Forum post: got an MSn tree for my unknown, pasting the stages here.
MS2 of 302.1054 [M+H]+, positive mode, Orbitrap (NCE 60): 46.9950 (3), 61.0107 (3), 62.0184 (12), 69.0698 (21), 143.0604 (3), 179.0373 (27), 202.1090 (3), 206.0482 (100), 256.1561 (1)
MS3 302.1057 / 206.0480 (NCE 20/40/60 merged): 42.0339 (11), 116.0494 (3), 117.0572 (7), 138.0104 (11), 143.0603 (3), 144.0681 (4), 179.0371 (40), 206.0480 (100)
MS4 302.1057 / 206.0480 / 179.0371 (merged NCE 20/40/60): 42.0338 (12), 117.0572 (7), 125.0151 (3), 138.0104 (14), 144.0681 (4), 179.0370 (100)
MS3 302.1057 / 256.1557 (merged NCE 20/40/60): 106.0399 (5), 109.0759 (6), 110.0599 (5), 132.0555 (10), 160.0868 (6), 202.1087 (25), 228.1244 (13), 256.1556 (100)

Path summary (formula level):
C16H17ClN3O+, minus C6H8O gives C10H9ClN3+, minus CHN gives C9H8ClN2+
- Give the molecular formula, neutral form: C16H16ClN3O
- SMILES: O=C(Nc1cnc(-c2cccc(Cl)c2)nc1)C1CCCC1
